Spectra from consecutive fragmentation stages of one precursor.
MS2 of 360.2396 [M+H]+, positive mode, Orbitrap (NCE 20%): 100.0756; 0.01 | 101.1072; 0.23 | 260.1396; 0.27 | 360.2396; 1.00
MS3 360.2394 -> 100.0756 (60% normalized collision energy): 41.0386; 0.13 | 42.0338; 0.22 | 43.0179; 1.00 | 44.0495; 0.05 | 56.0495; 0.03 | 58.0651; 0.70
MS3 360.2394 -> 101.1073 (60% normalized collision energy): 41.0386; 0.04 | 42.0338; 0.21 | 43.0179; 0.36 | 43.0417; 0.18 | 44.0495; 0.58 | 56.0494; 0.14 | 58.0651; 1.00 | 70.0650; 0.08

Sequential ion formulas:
C19H30N5O2+ -(C14H20N4O)-> C5H10NO+
C19H30N5O2+ -(C14H17N3O2)-> C5H13N2+
Formula: C19H29N5O2
Smiles: Cc1[nH]c(=O)c(C#N)c(C)c1CCC(=O)NCC(C)N1CCN(C)CC1
